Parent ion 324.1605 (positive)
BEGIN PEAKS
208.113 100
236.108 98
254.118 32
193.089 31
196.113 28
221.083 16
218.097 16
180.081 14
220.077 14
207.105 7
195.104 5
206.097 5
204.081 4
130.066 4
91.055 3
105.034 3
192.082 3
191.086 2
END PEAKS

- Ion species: [M+H]+
- Which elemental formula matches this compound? C20H21NO3
- Which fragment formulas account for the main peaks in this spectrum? 254.118 C16H16NO2+; 236.108 C16H14NO+; 208.113 C15H14N+; 196.113 C14H14N+; 193.089 C14H11N+
- Loss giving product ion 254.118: C4H6O
- IHD? 11
- Groups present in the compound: ester, amide, benzene ring
- Putative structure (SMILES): CC(C)C(=O)OCC(=O)N1c2ccccc2CCc2ccccc21
- Instrument: Bruker timsTOF Pro 2
- CE: 40 eV
- Collision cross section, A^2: 176.3
